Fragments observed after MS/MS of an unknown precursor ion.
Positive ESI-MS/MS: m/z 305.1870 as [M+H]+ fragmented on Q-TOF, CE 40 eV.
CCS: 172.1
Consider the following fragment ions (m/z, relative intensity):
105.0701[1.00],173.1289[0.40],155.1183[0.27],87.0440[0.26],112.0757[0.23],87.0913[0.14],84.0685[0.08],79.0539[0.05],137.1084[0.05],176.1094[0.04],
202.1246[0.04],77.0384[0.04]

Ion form [M+H]+; neutral M computed as 305.1870 - 1.0073 = 304.1797.
Entry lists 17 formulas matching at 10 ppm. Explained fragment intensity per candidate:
C10H24N8OS +1.1 ppm, 100%
C17H24N2O3 +3.4 ppm, 100%
C11H25N6O2P +6.8 ppm, 98%
C10H21FN8O2 +8.5 ppm, 100%
Tied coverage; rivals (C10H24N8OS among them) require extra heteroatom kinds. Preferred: C17H24N2O3, +3.4 ppm, RDBE 7.
Subformula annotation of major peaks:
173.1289 C8H17N2O2+, loss of C9H8O
155.1183 C8H15N2O+, loss of C9H10O2
137.1084 C8H13N2+, loss of C9H12O3
112.0757 C6H10NO+, loss of C11H15NO2
105.0701 C8H9+, loss of C9H16N2O3
87.0913 C4H11N2+, loss of C13H14O3
87.0440 C4H7O2+, loss of C13H18N2O
84.0685 C4H8N2+, loss of C13H17O3
79.0539 C6H7+, loss of C11H18N2O3
Substructure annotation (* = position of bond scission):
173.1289 *N1CCN(CCCC(=O)O)CC1
105.0701 *Cc1ccccc1C
87.0913 *N1CCN(*)CC1
87.0440 *CCCC(=O)O
Our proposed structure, Cc1ccccc1CC(=O)N1CCN(CCCC(=O)O)CC1, matches the formula C17H24N2O3.
